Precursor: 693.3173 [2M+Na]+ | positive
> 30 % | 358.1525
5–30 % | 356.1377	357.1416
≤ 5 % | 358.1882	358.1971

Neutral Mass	335.1634
Formula	C20H21N3O2
Fragments	358.1525 C20H21N3NaO2+
Instrument	Bruker timsTOF Pro 2
Collision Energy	stepped 20/40/60 eV
Ccs	264.9
